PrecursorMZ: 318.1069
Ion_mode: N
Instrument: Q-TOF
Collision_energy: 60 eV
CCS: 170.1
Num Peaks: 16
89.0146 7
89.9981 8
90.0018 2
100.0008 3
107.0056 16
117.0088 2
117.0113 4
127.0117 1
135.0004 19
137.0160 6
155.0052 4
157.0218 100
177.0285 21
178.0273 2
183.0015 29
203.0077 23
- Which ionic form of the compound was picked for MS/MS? [M-H]-
- Calc. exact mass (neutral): 319.1144
- Which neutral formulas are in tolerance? C13H16F3N3O3 (-0.6 ppm), C11H21F3NO4P (-5.8 ppm), C12H22N3O3PS (+7.0 ppm), C9H20F3N5S2 (+9.3 ppm), C15H23ClFNOS (-9.8 ppm); 49 CHNOPSFCl formulas within 10 ppm
- Deduce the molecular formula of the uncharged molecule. C13H16F3N3O3
- Can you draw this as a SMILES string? O=C(NCC1CCCOC1)Nc1cc(C(F)(F)F)c[nH]c1=O
